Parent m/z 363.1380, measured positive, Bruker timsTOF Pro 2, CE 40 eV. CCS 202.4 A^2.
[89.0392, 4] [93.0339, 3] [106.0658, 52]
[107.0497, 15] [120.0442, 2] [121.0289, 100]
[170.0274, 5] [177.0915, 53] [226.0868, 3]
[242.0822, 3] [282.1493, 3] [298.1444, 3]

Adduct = [M+H]+
Neutral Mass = 362.1300
Candidate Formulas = C16H16F2N6O2 (+1.2 ppm), C18H22N2O4S (+1.9 ppm), C14H26F3O3PS (+4.1 ppm); 105 CHNOPSFCl formulas within 10 ppm
Formula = C18H22N2O4S
Groups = amide, sulfonamide, benzene ring
Smiles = CC(C)COc1ccc(C(=O)NCc2ccc(S(N)(=O)=O)cc2)cc1
